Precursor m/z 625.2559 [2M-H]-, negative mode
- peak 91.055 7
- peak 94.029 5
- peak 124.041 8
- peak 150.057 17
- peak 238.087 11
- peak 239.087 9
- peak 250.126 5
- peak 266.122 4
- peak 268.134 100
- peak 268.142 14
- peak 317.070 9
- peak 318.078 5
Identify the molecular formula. C18H19NO4. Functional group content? carboxylic acid, amide, benzene ring, piperidine, furan. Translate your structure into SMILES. Cc1occc1C(=O)N1CCC(C(=O)O)(c2ccccc2)CC1. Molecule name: 1-(2-methylfuran-3-carbonyl)-4-phenylpiperidine-4-carboxylic acid. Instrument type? Bruker timsTOF Pro 2. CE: 60 eV. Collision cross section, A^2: 257.2.
